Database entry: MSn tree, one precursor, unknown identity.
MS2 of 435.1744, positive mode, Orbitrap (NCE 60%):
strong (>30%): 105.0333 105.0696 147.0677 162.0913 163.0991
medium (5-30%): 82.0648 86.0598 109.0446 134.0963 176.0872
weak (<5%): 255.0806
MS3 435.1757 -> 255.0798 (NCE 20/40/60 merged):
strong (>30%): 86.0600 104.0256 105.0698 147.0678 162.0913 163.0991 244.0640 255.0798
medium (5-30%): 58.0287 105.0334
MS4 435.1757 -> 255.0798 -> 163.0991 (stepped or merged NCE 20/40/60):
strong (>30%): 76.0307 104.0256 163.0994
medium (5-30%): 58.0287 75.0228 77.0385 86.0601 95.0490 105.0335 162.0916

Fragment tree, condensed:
C22H28FN2O4S+ -(C11H13FO)-> C11H15N2O3S+ -(CH2NO2S)-> C10H13NO+
How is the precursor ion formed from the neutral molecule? [M+H]+
From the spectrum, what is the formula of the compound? C22H27FN2O4S
Output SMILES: CCN(C)C(=O)c1cccc(S(=O)(=O)N2CCC(O)(Cc3ccccc3F)CC2)c1
